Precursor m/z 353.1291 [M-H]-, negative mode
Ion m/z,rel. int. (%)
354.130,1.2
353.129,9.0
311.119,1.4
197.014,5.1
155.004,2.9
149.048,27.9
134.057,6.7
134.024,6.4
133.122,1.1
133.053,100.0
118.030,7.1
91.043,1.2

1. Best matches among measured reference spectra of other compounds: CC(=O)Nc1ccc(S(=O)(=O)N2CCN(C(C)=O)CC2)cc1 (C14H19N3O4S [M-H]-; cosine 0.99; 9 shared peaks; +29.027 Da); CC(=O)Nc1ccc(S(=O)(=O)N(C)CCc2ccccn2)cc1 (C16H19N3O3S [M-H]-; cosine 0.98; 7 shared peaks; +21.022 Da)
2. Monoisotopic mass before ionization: 354.1362
3. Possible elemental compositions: C15H22N4O4S (+0.6 ppm), C17H29Cl2FS (+3.6 ppm), C15H23ClN6S (-8.4 ppm), C11H23F4N2O4P (+9.1 ppm), C18H24FO4P (-9.2 ppm); 76 CHNOPSFCl formulas within 10 ppm
4. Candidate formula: C15H22N4O4S
5. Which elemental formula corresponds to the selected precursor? C15H21N4O4S-
6. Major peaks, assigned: 118.030 C7H4NO-
7. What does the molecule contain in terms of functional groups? amide, sulfonamide, urea, benzene ring, piperazine
8. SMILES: CC(=O)Nc1ccc(S(=O)(=O)N2CCN(C(=O)N(C)C)CC2)cc1
9. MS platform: Bruker timsTOF Pro 2
10. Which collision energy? 40 eV
11. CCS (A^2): 187.3
